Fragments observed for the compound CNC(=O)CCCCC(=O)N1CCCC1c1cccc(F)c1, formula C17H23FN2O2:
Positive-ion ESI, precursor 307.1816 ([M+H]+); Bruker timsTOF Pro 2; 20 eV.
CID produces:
114.092 ... 10 C6H12NO+,
142.087 ... 33 C7H12NO2+,
149.076 ... 4 C10H10F+,
166.103 ... 7 C10H13FN+,
248.145 ... 13 C15H19FNO+,
276.140 ... 100 C16H19FNO2+,
289.172 ... 3 C17H22FN2O+,
307.182 ... 30 C17H24FN2O2+
Collision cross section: 172.2
